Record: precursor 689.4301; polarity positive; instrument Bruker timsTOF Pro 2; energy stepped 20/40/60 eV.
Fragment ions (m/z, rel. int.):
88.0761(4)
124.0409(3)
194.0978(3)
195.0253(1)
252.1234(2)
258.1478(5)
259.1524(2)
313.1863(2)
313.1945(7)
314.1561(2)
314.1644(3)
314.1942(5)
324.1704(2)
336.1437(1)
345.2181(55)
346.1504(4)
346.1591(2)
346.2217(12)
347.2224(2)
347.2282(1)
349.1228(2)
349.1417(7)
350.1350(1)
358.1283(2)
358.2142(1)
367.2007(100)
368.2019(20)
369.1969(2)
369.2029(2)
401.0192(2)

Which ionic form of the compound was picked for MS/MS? [2M+H]+
Empirical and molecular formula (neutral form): C20H28N2O3
Ring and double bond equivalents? 8
Compound: 4-(4-benzylpiperidine-1-carbonyl)-1-(2-methoxyethyl)pyrrolidin-2-one
Report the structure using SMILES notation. COCCN1CC(C(=O)N2CCC(Cc3ccccc3)CC2)CC1=O
